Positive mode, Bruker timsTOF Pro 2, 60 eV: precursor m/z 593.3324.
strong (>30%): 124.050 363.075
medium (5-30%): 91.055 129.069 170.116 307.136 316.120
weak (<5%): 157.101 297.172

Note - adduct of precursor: [2M+H]+. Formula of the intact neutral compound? C17H20N4O. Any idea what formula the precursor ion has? C34H41N8O2+. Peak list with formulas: 297.172 C17H21N4O+; 129.069 C10H9+; 124.050 C5H6N3O+; 91.055 C7H7+. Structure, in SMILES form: Cn1cc(NC(=O)N2CC3(CCC3)C2c2ccccc2)cn1.
